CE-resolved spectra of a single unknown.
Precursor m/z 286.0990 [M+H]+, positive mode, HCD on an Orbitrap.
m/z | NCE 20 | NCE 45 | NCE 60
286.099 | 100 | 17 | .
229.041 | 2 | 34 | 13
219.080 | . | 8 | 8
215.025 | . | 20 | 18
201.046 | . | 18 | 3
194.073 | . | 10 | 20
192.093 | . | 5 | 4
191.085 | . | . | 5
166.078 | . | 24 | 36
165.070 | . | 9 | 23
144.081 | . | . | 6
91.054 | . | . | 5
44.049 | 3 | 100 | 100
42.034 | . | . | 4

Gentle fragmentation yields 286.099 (C17H17ClNO+) as the main ion, while stronger fragmentation makes 44.049 (C2H6N+) the main ion.
FRAGMENTS: 229.041 C14H10ClO+; 215.025 C13H8ClO+; 201.046 C13H10Cl+; 194.073 C11H13ClN+; 166.078 C13H10+; 165.070 C13H9+; 44.049 C2H6N+
FORMULA: C17H16ClNO
NAME: Asenapine
SMILES: CN1CC2c3ccccc3Oc3ccc(Cl)cc3C2C1
